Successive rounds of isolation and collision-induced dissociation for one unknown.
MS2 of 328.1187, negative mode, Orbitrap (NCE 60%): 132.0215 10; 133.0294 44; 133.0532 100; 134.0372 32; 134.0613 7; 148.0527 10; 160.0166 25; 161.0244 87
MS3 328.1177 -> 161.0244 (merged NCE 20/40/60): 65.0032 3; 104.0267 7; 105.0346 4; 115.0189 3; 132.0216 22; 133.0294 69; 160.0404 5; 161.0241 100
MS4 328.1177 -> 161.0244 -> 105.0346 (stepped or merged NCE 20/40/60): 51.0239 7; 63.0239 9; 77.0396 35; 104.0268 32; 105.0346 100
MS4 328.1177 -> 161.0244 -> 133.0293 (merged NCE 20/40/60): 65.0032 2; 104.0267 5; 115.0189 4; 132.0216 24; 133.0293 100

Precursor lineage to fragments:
C18H18NO5- -(C9H13NO2)-> C9H5O3- -(C2O2)-> C7H5O-
C18H18NO5- -(C9H13NO2)-> C9H5O3- -(CO)-> C8H5O2-
{"adduct": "[M-H]-", "formula": "C18H19NO5", "smiles": "c1cc(O)c(OC)cc1C=CC(=O)NCC(O)c1ccc(O)cc1", "name": "N-Feruloyloctopamine"}
